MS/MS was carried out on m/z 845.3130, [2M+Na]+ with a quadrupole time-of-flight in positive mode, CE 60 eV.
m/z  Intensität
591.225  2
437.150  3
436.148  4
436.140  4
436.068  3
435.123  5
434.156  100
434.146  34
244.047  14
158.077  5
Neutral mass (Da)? 411.1617
Which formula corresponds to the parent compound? C22H25N3O3S
Can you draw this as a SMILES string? CCN(CC(=O)Nc1cccc(OC)c1)C(=O)c1sc2nc(C)cc(C)c2c1C
State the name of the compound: 2-(N-ethyl-1-{3,4,6-trimethylthieno[2,3-b]pyridin-2-yl}formamido)-N-(3-methoxyphenyl)acetamide
